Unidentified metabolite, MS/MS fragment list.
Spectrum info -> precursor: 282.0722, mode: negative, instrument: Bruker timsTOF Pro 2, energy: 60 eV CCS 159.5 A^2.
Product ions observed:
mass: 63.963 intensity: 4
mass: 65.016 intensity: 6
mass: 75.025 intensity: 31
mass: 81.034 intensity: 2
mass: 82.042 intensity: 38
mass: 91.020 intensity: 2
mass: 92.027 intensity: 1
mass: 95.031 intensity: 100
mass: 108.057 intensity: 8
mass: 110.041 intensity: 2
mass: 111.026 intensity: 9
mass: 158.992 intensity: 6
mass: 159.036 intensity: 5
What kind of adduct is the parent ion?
[M-H]-
Give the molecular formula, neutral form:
C12H14FN3O2S
Compound:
3-fluoro-N-[1-(propan-2-yl)-1H-pyrazol-5-yl]benzene-1-sulfonamide
SMILES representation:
CC(C)n1nccc1NS(=O)(=O)c1cccc(F)c1
